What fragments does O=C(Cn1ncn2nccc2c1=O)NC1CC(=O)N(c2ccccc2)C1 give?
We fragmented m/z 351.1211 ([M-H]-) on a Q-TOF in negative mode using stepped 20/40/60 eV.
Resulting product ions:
122.036:999 351.121:407 192.053:211 324.111:119 110.036:76 135.031:72 202.099:64 165.042:54
CCS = 185.1
